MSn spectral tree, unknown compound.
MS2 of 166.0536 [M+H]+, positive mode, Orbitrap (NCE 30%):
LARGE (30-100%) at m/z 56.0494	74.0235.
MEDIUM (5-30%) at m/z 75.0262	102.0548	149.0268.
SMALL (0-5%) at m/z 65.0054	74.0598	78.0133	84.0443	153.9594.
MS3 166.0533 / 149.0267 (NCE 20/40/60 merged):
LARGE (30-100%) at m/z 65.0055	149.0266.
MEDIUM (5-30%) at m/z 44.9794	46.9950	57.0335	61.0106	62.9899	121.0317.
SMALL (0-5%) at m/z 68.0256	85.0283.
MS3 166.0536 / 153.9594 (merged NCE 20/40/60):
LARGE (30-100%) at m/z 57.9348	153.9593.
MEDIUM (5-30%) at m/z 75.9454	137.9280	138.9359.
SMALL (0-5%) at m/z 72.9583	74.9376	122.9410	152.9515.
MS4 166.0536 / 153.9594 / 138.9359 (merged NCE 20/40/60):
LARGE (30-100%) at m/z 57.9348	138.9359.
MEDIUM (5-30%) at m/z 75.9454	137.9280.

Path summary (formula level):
C5H12NO3S+, minus H3N gives C5H9O3S+
FORMULA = C5H11NO3S
CLASS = Amino acids, peptides, and analogues
SMILES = C[S+]([O-])CCC(N)C(=O)O
